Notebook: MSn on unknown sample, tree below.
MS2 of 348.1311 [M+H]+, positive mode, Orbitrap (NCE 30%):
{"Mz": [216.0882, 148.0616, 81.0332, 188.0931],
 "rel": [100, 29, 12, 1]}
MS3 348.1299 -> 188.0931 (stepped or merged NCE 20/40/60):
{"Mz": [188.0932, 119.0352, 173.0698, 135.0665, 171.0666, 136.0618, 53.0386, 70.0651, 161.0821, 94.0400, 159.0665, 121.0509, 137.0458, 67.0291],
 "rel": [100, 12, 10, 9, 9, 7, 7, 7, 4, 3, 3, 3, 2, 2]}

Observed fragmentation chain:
C15H18N5O5+ -(C6H8O5)-> C9H10N5+
What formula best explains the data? C15H17N5O5
What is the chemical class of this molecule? Nucleosides, nucleotides, and analogues / Purine nucleosides
Natural-product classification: Alkaloids / Pseudoalkaloids
SMILES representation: OCC1OC(n2cnc3c(NCc4ccco4)ncnc32)C(O)C1O
Q: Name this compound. Kinetin riboside
Taxonomic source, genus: Cocos
